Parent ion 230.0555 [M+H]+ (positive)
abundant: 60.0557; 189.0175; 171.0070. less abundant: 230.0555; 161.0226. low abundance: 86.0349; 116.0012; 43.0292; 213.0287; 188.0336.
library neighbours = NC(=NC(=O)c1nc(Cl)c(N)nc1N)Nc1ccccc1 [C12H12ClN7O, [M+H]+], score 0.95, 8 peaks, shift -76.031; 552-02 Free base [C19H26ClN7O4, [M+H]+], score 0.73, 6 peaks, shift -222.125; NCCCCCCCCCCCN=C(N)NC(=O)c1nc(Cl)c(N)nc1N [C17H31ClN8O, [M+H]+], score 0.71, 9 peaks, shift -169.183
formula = C6H8ClN7O
rdbe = 6
name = Amiloride
smiles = NC(N)=NC(=O)c1nc(Cl)c(N)nc1N
instrument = Orbitrap ID-X
collision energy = NCE 30%
